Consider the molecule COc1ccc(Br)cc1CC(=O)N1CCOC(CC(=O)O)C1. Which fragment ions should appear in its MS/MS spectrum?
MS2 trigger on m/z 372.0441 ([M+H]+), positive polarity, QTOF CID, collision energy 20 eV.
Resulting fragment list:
<peaks>
(128.0715 : 23) C6H10NO2+
(146.0819 : 50) C6H12NO3+
(198.9761 : 42) C8H8BrO+
(372.0447 : 100) C15H19BrNO5+
</peaks>
